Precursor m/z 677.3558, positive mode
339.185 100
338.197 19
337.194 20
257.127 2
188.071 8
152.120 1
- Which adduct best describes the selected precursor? [2M+H]+
- What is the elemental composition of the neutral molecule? C19H22N4O2
- Inferred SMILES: O=C(C)N1c2ccccc2CC1C(=O)N1CCCC1c1cnn(C)c1
- Which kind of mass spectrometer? Bruker timsTOF Pro 2
- Collision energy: 20 eV
- CCS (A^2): 255.0
